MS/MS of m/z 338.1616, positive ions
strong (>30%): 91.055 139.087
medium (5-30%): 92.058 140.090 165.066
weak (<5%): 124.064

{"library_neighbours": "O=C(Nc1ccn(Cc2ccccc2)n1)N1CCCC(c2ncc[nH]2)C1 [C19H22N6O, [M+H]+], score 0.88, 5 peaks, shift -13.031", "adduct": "[M+H]+", "formula": "C18H19N5O2", "diagnostic_ions": "91.055 = benzyl/tropylium", "name": "3-(1-benzyl-1H-pyrazol-3-yl)-1-(1,4-dimethyl-2-oxo-1,2-dihydropyridin-3-yl)urea", "smiles": "Cc1ccn(C)c(=O)c1NC(=O)Nc1ccn(Cc2ccccc2)n1", "instrument": "Bruker timsTOF Pro 2", "collision_energy": "40 eV", "ccs": "176.2"}
